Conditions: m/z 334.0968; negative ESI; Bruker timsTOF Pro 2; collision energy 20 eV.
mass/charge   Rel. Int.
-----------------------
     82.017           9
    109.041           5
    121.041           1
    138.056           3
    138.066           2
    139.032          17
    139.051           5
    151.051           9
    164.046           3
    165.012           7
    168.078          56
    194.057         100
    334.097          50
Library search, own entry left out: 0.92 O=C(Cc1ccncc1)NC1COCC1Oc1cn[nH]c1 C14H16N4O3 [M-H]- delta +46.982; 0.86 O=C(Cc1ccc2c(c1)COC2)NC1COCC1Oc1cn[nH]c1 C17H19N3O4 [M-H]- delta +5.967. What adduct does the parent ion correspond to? [M-H]-. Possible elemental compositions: C16H18ClN3O3 (+1.2 ppm), C12H19F2N5S2 (-2.7 ppm), C11H15F6N3O2 (-8.3 ppm), C12H22N3O4PS (-8.3 ppm), C14H17ClF3N3O (+8.5 ppm); 72 CHNOPSFCl formulas within 10 ppm. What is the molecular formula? C16H18ClN3O3. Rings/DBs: 9. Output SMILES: Cc1cccc(CC(=O)NC2COCC2Oc2cn[nH]c2)c1Cl.
